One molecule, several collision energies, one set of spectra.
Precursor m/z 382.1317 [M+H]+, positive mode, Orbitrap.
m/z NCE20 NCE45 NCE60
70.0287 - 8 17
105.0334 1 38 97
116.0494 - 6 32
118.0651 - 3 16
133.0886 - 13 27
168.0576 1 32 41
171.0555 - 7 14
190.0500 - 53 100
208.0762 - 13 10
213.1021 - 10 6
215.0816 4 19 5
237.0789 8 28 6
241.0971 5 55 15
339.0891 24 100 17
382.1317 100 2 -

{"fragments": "339.0891 C19H16ClN2O2+, 241.0971 C14H13N2O2+, 237.0789 C12H14ClN2O+, 215.0816 C12H11N2O2+, 213.1021 C13H13N2O+, 171.0555 C10H7N2O+, 168.0576 C9H11ClN+, 133.0886 C9H11N+", "formula": "C21H20ClN3O2", "smiles": "Cc1ccc(Cl)cc1N1CCN(C(=O)c2cc(-c3ccccc3)on2)CC1", "name": "1-(5-chloro-2-methylphenyl)-4-[(5-phenyl-3-isoxazolyl)carbonyl]piperazine"}
